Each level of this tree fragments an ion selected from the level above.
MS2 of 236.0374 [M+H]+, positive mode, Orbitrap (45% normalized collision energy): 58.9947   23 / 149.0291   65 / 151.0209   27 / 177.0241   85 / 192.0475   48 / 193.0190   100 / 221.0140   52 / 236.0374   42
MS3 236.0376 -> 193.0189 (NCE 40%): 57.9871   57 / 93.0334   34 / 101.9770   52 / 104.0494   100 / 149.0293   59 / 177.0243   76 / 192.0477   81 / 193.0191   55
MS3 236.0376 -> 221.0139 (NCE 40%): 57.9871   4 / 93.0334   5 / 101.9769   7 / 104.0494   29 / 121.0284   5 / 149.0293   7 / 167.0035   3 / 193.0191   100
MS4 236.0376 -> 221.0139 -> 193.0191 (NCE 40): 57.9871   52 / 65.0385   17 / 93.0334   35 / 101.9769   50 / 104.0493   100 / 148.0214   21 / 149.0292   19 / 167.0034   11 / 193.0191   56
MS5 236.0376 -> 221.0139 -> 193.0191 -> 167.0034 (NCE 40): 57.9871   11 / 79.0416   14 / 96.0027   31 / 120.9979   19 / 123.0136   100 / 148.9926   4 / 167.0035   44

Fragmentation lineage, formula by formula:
C11H10NO3S+ -(C2H3O)-> C9H7NO2S+
C11H10NO3S+ -(CH3)-> C10H7NO3S+ -(CO)-> C9H7NO2S+ -(C2H2)-> C7H5NO2S+
Q: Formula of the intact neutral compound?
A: C11H9NO3S
Q: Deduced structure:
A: COc1ccc(-c2ncc(C(=O)O)s2)cc1
